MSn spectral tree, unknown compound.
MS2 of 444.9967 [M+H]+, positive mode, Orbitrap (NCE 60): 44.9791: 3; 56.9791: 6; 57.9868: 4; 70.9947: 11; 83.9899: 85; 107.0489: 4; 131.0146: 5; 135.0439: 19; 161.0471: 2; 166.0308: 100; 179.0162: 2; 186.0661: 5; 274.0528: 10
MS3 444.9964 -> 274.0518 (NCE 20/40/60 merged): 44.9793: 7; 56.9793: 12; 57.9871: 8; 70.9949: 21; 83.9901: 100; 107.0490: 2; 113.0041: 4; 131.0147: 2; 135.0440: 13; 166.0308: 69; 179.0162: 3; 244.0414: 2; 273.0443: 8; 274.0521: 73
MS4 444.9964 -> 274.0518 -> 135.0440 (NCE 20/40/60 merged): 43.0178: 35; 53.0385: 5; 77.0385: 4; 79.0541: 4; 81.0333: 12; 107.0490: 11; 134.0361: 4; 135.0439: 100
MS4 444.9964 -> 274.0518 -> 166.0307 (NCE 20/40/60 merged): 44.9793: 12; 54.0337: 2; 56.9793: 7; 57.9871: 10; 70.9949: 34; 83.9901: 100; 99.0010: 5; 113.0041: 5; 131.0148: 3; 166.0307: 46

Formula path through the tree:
C18H14BrN4O3S+ -(C6H4BrO)-> C12H10N4O2S+ -(C4H3N4S)-> C8H7O2+
C18H14BrN4O3S+ -(C6H4BrO)-> C12H10N4O2S+ -(C6H4O2)-> C6H6N4S+
Formula: C18H13BrN4O3S
Smiles: Brc1ccc(OCc2nnc3sc(C4COc5ccccc5O4)nn23)cc1
